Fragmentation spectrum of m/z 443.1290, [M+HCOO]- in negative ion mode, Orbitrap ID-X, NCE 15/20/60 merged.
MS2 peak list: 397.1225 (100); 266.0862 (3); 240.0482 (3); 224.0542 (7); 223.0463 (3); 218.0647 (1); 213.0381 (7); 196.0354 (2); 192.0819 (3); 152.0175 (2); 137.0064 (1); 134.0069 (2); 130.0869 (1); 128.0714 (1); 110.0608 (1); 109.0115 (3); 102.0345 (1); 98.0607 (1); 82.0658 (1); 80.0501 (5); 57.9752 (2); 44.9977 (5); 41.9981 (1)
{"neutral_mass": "398.1300", "precursor_ion": "C22H23N2O6S-", "fragments": "397.1225 C21H21N2O4S-; 224.0542 C14H10NS-; 80.0501 C5H6N-", "neutral_losses": "CH2O2 (formic acid from the adduct) to 397.1225", "formula": "C21H22N2O4S", "rdbe": "12", "groups": "amide, alcohol, benzene ring, pyrrolidine", "smiles": "O=C(C(c1ccccc1)n1sc2ccccc2c1=O)N1CC(CO)C(CO)C1"}
